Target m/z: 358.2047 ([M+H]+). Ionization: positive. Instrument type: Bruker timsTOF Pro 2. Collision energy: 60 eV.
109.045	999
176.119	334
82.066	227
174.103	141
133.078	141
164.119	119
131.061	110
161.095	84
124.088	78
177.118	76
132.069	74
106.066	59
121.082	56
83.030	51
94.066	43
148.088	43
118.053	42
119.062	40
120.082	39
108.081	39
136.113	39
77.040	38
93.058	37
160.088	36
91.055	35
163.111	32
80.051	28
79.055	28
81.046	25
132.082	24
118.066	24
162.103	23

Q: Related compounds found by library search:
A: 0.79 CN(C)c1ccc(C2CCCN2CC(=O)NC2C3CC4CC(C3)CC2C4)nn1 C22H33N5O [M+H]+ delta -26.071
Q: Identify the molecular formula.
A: C19H24FN5O
Q: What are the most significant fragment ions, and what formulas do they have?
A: 109.045 C7H6F+, 106.066 C7H8N+, 82.066 C5H8N+
Q: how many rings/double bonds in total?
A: 10
Q: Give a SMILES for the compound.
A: c1(C2CCCN2CC(=O)NCc2ccccc2F)ccc(N(C)C)nn1
